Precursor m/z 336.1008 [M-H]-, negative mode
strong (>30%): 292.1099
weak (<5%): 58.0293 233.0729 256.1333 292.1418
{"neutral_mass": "337.1081", "formula": "C17H20ClNO4", "fragments": "292.1099 C16H19ClNO2-", "smiles": "COc1ccc(C(NC(=O)CC2=CCCCC2)C(=O)O)cc1Cl", "instrument": "Orbitrap ID-X", "collision_energy": "NCE 15%"}
